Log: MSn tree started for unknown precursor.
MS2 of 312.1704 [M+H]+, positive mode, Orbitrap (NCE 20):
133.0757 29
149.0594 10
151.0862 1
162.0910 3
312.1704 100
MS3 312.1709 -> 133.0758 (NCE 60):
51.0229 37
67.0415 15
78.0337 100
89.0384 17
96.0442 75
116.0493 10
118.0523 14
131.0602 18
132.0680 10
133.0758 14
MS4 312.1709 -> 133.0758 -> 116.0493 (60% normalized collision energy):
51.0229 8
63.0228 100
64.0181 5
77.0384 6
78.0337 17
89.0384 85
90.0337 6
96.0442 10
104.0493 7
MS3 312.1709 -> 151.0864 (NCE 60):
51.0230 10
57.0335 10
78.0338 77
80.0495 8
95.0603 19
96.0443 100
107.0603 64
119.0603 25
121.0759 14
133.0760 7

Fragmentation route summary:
C18H22N3O2+ -(C10H13NO2)-> C8H9N2+ -(H3N)-> C8H6N+
- Write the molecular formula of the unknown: C18H21N3O2
- SMILES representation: C1C(N(C)C(=O)c2ccccc2OCC)CN1c1ccccn1
